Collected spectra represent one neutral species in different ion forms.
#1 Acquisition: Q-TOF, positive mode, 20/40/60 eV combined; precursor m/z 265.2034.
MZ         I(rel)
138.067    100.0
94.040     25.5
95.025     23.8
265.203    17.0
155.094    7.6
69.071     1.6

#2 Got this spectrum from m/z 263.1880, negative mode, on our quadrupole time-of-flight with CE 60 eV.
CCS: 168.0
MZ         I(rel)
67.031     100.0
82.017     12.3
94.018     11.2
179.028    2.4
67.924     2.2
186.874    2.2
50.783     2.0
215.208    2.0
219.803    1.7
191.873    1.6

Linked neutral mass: 264.1961 from 265.2034 as [M+H]+, 264.1953 from 263.1880 as [M-H]-
Formula	C14H24N4O
Fragments	from the [M+H]+ precursor, 155.094 C6H11N4O+, 138.067 C6H8N3O+, 95.025 C4H3N2O+, 94.040 C4H4N3+
Smiles	CCCC(NCCNC(=O)c1ccn[nH]1)C1CCC1
